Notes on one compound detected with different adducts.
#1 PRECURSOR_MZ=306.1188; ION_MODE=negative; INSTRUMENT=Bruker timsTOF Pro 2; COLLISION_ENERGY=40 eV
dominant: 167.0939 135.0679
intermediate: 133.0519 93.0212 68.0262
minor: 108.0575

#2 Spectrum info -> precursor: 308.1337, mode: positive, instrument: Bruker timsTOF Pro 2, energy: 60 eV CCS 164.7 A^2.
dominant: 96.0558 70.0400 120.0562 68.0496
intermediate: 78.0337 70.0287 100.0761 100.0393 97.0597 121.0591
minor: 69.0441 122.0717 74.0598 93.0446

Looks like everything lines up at 307.1261 from 306.1188 as [M-H]-; 307.1264 from 308.1337 as [M+H]+ neutral.
Deduce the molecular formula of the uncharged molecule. C11H16F3N5O2. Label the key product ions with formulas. from the [M+H]+ precursor, 96.0558 C4H6N3+, 78.0337 C5H4N+, 70.0400 C2H4N3+, 70.0287 C3H4NO+, 68.0496 C4H6N+. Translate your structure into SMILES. COC1CC(c2ncn[nH]2)N(C(=O)NC(C)C(F)(F)F)C1.
